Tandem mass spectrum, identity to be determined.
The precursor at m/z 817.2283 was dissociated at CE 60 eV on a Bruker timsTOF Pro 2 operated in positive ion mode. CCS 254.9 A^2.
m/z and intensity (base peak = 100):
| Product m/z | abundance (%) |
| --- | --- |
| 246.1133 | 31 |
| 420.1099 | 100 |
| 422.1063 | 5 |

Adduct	[2M+Na]+
Formula	C21H20ClN3O3
Smiles	CC1(O)CCCN(C(=O)c2ccccc2-c2nc(-c3cccc(Cl)c3)no2)C1
